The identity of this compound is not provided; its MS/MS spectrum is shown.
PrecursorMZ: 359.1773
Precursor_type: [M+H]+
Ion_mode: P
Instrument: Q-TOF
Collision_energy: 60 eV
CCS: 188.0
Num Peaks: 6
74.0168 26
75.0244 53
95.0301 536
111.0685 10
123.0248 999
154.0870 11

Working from [M+H]+: M = 359.1773 - 1.0073 = 358.1700 Da.
Mass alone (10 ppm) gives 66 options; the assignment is C20H23FN2O3, error +2.1 ppm, RDBE 10.
Fragment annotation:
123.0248 C7H4FO+, loss of C13H20N2O2
95.0301 C6H4F+, loss of C14H20N2O3
Likely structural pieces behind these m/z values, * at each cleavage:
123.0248 *C(=O)c1ccc(F)cc1
95.0301 *c1ccc(F)cc1
Our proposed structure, COc1cc(NC2CCCN(C(=O)c3ccc(F)cc3)C2)cc(OC)c1, matches the formula C20H23FN2O3.
